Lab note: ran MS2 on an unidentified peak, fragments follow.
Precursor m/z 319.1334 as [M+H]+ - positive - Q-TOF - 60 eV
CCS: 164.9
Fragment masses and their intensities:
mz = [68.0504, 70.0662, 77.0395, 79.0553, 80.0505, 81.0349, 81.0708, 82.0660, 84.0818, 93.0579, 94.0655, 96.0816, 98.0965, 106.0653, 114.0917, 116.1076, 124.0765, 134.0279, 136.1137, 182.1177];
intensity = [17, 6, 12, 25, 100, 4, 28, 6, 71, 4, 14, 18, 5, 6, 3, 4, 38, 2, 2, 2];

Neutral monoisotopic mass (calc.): 318.1249. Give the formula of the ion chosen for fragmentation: C13H23N2O5S+. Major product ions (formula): 124.0765 C7H10NO+; 84.0818 C5H10N+; 81.0708 C6H9+; 80.0505 C5H6N+; 79.0553 C6H7+. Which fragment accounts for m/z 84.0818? C5H10N+. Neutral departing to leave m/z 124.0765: C6H13NO4S. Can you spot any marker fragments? 70.0662 = pyrrolinium (proline/pyrrolidine immonium). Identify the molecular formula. C13H22N2O5S. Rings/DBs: 4. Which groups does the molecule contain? carboxylic acid, sulfonamide, morpholine, pyrrolidine. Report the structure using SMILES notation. C12CCC(CC1C(=O)O)N2S(=O)(=O)N1CCOC(C)(C)C1.
